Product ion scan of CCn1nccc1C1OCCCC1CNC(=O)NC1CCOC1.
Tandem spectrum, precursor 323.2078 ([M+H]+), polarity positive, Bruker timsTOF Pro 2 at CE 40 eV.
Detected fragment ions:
(81.0455;25),
(97.0654;26),
(97.0767;24),
(107.0614;21),
(109.0767;95),
(121.0765;32),
(135.0925;89),
(147.0925;50),
(149.1085;55),
(163.1233;51),
(181.1341;999),
(193.1341;236),
(236.1408;77)
CCS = 169.7
